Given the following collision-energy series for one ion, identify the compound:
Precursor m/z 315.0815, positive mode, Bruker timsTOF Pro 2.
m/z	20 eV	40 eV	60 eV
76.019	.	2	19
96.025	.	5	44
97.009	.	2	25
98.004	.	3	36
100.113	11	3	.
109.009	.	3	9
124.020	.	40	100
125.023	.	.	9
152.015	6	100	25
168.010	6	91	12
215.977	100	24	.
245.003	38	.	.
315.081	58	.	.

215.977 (C7H3FNO4S+) is most intense at low collision energy but is overtaken by 124.020 (C6H3FNO+) at high collision energy.
Question: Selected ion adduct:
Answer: [M+H]+
Question: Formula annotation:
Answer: C13H15FN2O4S
Question: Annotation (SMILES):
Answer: CCC1(C)CN(S(=O)(=O)c2cc3oc(=O)[nH]c3cc2F)C1
